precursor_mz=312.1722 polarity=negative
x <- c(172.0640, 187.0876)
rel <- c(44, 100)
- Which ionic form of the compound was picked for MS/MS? [M-H]-
- What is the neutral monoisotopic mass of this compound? 313.1790
- Empirical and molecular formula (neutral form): C18H23N3O2
- Substructure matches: amide; benzene ring; pyrimidine
- Please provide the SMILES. CCc1ccc2nc(CC(=O)NC3CCCCC3)[nH]c(=O)c2c1
- Instrument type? Bruker timsTOF Pro 2
- Energy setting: 40 eV
- CCS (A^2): 183.1
